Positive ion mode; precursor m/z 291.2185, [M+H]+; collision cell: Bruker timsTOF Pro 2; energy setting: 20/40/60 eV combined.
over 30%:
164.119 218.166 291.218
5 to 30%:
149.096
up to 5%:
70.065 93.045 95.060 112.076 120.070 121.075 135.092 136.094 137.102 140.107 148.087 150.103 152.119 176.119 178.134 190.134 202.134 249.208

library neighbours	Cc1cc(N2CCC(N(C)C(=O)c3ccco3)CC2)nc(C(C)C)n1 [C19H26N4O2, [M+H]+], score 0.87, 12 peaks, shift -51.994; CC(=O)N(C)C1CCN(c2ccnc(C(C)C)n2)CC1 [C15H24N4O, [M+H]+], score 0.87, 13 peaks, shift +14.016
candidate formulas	C16H26N4O (+1.9 ppm), C13H27FN4O2 (-2.0 ppm), C16H34S2 (+3.6 ppm), C15H31ClN2O (-4.4 ppm), C13H30N4OS (-9.7 ppm); 8 CHNOPSFCl formulas within 10 ppm
formula	C16H26N4O
fragments	218.166 C13H20N3+, 190.134 C11H16N3+, 164.119 C9H14N3+, 140.107 C8H14NO+, 70.065 C4H8N+
rdbe	6
smiles	CC(=O)N(C)C1CCN(c2cc(C)nc(C(C)C)n2)CC1
